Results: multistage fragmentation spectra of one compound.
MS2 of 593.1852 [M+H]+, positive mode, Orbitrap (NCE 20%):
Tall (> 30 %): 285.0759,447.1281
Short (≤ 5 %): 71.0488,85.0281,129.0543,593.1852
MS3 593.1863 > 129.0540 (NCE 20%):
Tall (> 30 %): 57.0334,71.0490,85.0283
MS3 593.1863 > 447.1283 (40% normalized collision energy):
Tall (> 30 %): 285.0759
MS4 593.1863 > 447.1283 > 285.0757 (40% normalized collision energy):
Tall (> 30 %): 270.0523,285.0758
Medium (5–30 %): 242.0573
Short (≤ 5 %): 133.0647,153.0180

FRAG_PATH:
C28H33O14+ -(C22H24O11)-> C6H9O3+
C28H33O14+ -(C6H10O4)-> C22H23O10+ -(C6H10O5)-> C16H13O5+
Formula	C28H32O14
Np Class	Shikimates and Phenylpropanoids; Flavonoids
Name	Linarin
Smiles	COc1ccc(-c2cc(=O)c3c(O)cc(OC4OC(COC5OC(C)C(O)C(O)C5O)C(O)C(O)C4O)cc3o2)cc1
